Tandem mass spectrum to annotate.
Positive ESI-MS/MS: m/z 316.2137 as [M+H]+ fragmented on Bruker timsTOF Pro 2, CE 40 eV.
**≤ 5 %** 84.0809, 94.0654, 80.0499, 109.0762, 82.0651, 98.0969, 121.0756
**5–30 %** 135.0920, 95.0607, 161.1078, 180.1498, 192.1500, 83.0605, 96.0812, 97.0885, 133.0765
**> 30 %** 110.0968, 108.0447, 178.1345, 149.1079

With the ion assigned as [M+H]+, the free molecule has mass 316.2137 - 1.0073 = 315.2064.
A 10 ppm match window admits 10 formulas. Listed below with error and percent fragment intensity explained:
C17H25N5O +1.6 ppm, 99%
C14H26FN5O2 -2.0 ppm, 93%
C15H30N3O2P -3.6 ppm, 93%
C14H29N5OS -9.1 ppm, 93%
Final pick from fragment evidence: C17H25N5O, at +1.6 ppm, RDBE 8.
Key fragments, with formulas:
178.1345 C10H16N3+, loss of C7H10N2O
149.1079 C9H13N2+, loss of C8H13N3O
135.0920 C8H11N2+, loss of C9H15N3O
110.0968 C7H12N+, loss of C10H14N4O
108.0447 C6H6NO+, loss of C11H20N4
Interpreted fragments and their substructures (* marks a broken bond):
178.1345 *C1CCCN(C)C1c1ccnn1C
110.0968 *CC1CCCN(C)C1*
108.0447 *C(=O)c1[nH]ccc1C
The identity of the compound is c1(C)cc[nH]c1C(=O)NCC1CCCN(C)C1c1ccnn1C, formula C17H25N5O.
